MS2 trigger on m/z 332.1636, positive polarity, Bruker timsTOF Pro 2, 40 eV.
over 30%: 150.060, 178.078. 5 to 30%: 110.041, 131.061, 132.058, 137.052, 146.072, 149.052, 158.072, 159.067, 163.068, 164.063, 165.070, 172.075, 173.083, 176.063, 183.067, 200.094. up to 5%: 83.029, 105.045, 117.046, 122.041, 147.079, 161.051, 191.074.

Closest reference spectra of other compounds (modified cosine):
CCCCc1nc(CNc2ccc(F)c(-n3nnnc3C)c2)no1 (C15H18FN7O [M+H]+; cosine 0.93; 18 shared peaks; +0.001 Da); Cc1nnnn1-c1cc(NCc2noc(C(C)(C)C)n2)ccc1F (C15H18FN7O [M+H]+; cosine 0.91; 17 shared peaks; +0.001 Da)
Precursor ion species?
[M+H]+
Formula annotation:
C15H18FN7O
Propose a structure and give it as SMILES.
Cc1nnnn1-c1cc(NCc2noc(CC(C)C)n2)ccc1F
